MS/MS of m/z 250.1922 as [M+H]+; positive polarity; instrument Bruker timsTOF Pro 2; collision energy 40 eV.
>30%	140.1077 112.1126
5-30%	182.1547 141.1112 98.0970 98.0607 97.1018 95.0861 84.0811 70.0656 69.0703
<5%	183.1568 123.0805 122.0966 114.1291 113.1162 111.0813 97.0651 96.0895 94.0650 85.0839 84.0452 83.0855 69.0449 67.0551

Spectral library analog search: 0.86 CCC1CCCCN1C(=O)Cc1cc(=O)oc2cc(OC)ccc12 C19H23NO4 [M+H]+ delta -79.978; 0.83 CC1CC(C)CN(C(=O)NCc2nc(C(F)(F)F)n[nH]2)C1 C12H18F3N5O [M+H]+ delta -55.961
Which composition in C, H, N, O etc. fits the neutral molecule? C14H23N3O
Fragment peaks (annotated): 140.1077 C8H14NO+; 112.1126 C7H14N+; 97.1018 C7H13+; 95.0861 C7H11+; 84.0811 C5H10N+
Substructure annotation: amide; imidazole; long alkyl chain
Structure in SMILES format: CC(CC(=O)N1CCCCCCC1)n1ccnc1
Exam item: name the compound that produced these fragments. 1-(azocan-1-yl)-3-(1H-imidazol-1-yl)butan-1-one
